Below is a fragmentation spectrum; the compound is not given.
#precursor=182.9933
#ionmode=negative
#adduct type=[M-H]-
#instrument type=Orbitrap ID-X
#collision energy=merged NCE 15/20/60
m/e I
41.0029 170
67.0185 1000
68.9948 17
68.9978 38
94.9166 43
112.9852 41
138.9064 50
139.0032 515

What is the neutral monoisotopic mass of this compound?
184.0008
Formula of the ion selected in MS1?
C7H3O6-
Formula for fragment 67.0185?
C4H3O-
Which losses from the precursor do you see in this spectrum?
CO2 (carbon dioxide) to 139.0032
Which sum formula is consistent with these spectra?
C7H4O6
Sum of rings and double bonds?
6
Is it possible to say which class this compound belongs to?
Organoheterocyclic compounds > Pyrans > Pyranones and derivatives
Canonical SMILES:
O=C(O)c1cc(=O)cc(C(=O)O)o1
Best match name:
Chelidonic acid
